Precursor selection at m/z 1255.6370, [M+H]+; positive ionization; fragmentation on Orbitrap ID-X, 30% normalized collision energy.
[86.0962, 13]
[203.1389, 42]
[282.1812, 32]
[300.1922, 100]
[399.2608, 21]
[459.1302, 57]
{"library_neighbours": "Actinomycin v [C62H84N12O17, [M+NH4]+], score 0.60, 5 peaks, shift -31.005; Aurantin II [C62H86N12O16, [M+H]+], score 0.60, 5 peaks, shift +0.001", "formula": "C62H86N12O16", "np_class": "Amino acids and Peptides > Oligopeptides > Actinomycins", "smiles": "Cc1c2oc3c(C)ccc(C(=O)NC4C(=O)NC(C(C)C)C(=O)N5CCCC5C(=O)N(C)CC(=O)N(C)C(C(C)C)C(=O)OC4C)c3nc-2c(C(=O)NC2C(=O)NC(C(C)C)C(=O)N3CCCC3C(=O)N(C)CC(=O)N(C)C(C(C)C)C(=O)OC2C)c(N)c1=O", "name": "Actinomycin D", "main_family": "Streptomycetaceae"}
